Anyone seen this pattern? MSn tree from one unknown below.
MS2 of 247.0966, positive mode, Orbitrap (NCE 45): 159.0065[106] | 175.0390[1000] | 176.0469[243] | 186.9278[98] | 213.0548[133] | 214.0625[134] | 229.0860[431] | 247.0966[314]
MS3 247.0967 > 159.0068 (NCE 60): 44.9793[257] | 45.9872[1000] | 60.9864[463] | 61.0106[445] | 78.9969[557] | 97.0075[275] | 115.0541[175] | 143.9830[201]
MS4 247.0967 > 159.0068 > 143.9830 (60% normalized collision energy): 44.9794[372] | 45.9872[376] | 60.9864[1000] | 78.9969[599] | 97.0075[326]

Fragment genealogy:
C14H15O4+ -(C5H12O)-> C9H3O3+
Question: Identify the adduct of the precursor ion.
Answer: [M+H]+
Question: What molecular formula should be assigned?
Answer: C14H14O4
Question: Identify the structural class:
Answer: Furanocoumarins
Question: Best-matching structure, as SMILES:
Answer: CC(C)(O)C1Cc2cc3ccc(=O)oc3cc2O1
Question: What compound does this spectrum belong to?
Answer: Nodakenetin
